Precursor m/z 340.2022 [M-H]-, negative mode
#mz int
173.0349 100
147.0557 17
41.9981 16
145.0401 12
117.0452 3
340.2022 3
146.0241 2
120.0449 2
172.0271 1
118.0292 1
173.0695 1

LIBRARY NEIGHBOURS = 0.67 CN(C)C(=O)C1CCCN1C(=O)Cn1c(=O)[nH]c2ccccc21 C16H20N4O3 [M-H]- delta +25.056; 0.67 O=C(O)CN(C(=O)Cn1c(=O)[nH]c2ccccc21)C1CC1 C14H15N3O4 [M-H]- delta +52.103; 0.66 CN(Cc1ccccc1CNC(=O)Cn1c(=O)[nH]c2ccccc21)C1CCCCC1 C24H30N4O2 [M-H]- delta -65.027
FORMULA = C20H27N3O2
FRAGMENTS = 173.0349 C9H5N2O2-; 147.0557 C8H7N2O-; 145.0401 C8H5N2O-; 41.9981 CNO-
RDBE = 9
GROUPS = lactam; urea; benzene ring
SMILES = O=C1NCc2c(NC(=O)N3CCCC4(CCCCC4)CC3)cccc21
INSTRUMENT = Orbitrap ID-X
COLLISION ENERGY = NCE 60
